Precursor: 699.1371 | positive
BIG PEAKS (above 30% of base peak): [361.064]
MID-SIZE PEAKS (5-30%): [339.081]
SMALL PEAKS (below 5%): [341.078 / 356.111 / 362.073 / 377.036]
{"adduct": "[2M+Na]+", "neutral_mass": "338.0737", "formula": "C15H15FN2O4S", "rdbe": "9", "instrument": "Bruker timsTOF Pro 2", "collision_energy": "20/40/60 eV combined", "ccs": "230.6"}
